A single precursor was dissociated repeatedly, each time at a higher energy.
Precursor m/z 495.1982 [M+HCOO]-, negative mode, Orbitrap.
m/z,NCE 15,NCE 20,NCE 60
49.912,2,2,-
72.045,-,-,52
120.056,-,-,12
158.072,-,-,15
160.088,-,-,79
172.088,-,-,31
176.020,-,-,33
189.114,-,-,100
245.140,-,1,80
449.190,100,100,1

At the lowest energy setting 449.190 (C21H24F3N6O2-) is the base peak; at the highest, 189.114 (C10H13N4-) is.
Fragments: 449.190 C21H24F3N6O2-; 245.140 C13H17N4O-; 189.114 C10H13N4-; 172.088 C10H10N3-; 160.088 C9H10N3-; 158.072 C9H8N3-; 120.056 C6H6N3-; 72.045 C3H6NO-
Formula: C21H25F3N6O2
Class: Organoheterocyclic compounds > Pyridopyrimidines
Smiles: CCC(=O)N1CCC(Nc2ncnc3c2CN(c2cnc(OC)c(C(F)(F)F)c2)CC3)C1
Name: Leniolisib
